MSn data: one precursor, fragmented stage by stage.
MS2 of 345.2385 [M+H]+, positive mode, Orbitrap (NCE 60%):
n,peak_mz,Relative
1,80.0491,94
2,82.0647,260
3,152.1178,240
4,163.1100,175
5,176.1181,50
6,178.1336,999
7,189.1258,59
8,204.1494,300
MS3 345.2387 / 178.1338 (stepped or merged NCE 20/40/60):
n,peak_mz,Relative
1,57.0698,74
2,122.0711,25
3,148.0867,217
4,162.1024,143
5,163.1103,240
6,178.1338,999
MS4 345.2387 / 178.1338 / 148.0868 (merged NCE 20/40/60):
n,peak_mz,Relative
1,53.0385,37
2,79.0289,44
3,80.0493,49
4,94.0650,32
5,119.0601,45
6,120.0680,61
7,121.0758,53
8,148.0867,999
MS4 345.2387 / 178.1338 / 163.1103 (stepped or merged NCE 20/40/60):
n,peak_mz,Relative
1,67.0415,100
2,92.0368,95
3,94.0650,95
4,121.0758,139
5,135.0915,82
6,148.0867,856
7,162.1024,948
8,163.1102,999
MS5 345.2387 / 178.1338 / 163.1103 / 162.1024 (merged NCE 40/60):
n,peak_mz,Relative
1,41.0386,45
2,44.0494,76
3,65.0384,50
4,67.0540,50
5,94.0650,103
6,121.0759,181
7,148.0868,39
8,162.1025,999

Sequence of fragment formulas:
C18H29N6O+, minus C8H13N3O gives C10H16N3+, minus C2H6 gives C8H10N3+
C18H29N6O+, minus C8H13N3O gives C10H16N3+, minus CH3 gives C9H13N3+, minus H gives C9H12N3+
FORMULA	C18H28N6O
SMILES	CC(C)c1noc(CN2CCN(c3ccc(C(C)(C)C)nn3)CC2)n1
